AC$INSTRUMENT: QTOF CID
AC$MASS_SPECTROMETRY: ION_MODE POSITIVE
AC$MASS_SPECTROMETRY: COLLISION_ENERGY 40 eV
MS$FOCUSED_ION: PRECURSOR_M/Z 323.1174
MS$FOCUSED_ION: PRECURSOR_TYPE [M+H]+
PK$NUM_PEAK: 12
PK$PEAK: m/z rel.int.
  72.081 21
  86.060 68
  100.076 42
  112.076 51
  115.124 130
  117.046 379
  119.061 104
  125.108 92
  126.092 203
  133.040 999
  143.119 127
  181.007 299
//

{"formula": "C14H18N4O3S", "smiles": "CN1CCN(S(=O)(=O)c2c[nH]c3ncccc23)C(C)(C)C1=O"}
